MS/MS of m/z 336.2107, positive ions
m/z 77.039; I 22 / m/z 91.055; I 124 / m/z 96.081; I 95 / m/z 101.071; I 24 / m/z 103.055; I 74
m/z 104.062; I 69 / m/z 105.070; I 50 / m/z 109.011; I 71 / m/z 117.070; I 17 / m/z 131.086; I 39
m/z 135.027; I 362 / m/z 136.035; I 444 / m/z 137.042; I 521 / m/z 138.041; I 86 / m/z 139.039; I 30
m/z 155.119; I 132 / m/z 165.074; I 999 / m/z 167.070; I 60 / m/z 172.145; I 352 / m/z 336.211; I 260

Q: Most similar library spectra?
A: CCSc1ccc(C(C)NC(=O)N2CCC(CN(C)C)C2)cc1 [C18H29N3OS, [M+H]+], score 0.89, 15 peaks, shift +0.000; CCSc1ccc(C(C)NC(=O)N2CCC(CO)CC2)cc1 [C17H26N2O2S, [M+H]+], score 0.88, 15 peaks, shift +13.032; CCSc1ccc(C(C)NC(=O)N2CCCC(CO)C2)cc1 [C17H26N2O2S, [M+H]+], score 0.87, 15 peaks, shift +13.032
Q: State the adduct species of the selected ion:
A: [M+H]+
Q: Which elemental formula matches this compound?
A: C18H29N3OS
Q: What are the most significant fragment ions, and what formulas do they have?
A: 172.145 C8H18N3O+, 165.074 C10H13S+, 155.119 C8H15N2O+, 137.042 C8H9S+, 136.035 C8H8S+, 135.027 C8H7S+, 96.081 C6H10N+, 91.055 C7H7+
Q: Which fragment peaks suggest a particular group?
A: 91.055 = benzyl/tropylium
Q: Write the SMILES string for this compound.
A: CCSc1ccccc1C(C)NC1CCN(CC(=O)NC)CC1
Q: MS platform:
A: Bruker timsTOF Pro 2
Q: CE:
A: stepped 20/40/60 eV
Q: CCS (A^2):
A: 179.8
